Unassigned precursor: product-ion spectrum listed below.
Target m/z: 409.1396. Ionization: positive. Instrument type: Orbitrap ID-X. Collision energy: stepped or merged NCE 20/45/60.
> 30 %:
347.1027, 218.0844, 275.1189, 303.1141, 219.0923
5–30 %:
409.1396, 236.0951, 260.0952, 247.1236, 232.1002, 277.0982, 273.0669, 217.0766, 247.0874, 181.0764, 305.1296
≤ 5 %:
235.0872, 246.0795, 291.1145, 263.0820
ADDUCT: [M+H]+
FORMULA: C22H20N2O6
SMILES: CCC1(O)C(=O)OCc2c1cc1n(c2=O)C(OCCO)c2cc3ccccc3nc2-1
